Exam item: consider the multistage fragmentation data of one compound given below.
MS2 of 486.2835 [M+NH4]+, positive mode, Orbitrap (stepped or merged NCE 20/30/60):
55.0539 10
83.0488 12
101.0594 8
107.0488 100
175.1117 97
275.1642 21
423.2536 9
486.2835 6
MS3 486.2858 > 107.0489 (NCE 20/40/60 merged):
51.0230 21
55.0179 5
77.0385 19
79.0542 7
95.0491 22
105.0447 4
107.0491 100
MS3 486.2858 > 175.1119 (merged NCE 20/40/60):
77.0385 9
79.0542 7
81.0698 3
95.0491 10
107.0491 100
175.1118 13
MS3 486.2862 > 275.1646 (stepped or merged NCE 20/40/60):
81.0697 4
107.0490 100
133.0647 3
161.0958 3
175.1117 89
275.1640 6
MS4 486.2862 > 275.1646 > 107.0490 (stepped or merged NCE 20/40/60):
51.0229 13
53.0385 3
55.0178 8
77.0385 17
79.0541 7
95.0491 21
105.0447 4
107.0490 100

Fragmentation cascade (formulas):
C28H40NO6+ -(C16H25NO5)-> C12H15O+
C28H40NO6+ -(C11H17NO3)-> C17H23O3+
formula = C28H36O6
smiles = CCC(C)(Oc1ccc(C2(c3ccc(OC(C)(CC)C(=O)O)cc3)CCCCC2)cc1)C(=O)O
name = clinofibrate
